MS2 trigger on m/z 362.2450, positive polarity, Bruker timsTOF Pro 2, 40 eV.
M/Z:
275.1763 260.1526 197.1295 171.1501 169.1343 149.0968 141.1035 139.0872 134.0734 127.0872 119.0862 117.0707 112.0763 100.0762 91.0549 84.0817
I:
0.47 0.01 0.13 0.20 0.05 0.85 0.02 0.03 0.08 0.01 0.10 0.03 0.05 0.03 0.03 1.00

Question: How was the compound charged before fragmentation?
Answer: [M+H]+
Question: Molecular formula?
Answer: C20H31N3O3
Question: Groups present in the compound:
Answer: methoxy; tertiary amine; urea; benzene ring; morpholine; pyrrolidine
Question: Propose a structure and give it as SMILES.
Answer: COc1ccc(C)cc1CCNC(=O)N1CCCC1CN1CCOCC1
